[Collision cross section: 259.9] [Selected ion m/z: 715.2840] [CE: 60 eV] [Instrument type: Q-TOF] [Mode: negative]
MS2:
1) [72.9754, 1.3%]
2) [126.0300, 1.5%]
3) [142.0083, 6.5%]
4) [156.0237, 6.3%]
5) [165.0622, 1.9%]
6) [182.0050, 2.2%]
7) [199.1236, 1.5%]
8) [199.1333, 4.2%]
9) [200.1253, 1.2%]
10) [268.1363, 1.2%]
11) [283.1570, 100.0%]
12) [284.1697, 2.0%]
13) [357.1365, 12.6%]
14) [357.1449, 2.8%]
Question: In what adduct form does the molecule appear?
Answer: [2M-H]-
Question: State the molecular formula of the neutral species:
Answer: C18H22N4O2S
Question: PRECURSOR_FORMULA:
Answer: C36H43N8O4S2-
Question: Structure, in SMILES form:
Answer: CC(NC(=O)CSc1nc(N)cc(=O)[nH]1)c1ccc2c(c1)CCCC2
